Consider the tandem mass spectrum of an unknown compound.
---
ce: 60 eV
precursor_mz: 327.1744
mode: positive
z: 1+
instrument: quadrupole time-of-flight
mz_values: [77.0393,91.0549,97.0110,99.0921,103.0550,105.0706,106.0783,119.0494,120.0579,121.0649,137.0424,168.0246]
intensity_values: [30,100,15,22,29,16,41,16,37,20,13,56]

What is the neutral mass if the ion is [M+H]+? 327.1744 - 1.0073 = 326.1671 Da.
Even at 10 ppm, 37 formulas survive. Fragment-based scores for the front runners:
C14H20F2N6O +1.4 ppm, 79%
C16H26N2O3S +2.2 ppm, 100%
C16H23FN2O4 +9.0 ppm, 79%
C13H22N6O4 -9.6 ppm, 82%
Annotation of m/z 168.0246 as C8H8O2S+ requires C16H26N2O3S; C13H22N6O4 cannot supply it.
We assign C16H26N2O3S, which fits the MS/MS peaks best (+2.2 ppm; RDBE = 5).
Fragment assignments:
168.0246 C8H8O2S+, loss of C8H19N2O
121.0649 C8H9O+, loss of C8H18N2O2S
120.0579 C8H8O+, loss of C8H19N2O2S
106.0783 C8H10+, loss of C8H17N2O3S
105.0706 C8H9+, loss of C8H18N2O3S
103.0550 C8H7+, loss of C8H20N2O3S
99.0921 C5H11N2+, loss of C11H16O3S
91.0549 C7H7+, loss of C9H20N2O3S; benzyl/tropylium
77.0393 C6H5+, loss of C10H22N2O3S; phenyl
The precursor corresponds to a C16H26N2O3S species with structure O(CC)c1ccc(C(C)C)cc1S(=O)(=O)N1CCN(C)CC1.
